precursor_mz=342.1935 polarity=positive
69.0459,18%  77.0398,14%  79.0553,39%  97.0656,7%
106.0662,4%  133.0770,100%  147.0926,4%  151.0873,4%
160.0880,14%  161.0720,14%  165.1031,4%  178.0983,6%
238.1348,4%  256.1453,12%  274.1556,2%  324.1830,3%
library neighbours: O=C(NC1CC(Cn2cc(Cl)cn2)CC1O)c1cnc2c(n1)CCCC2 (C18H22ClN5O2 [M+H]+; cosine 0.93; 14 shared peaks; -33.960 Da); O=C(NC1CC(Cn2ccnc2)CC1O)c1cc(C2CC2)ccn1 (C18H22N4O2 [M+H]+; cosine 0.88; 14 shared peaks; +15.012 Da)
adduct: [M+H]+
formula: C18H23N5O2
fragments: 133.0770 C8H9N2+, 79.0553 C6H7+, 69.0459 C3H5N2+
smiles: O=C(NC1CC(Cn2cccn2)CC1O)c1cnc2c(n1)CCCC2
instrument: Bruker timsTOF Pro 2
collision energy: 40 eV
ccs: 187.2
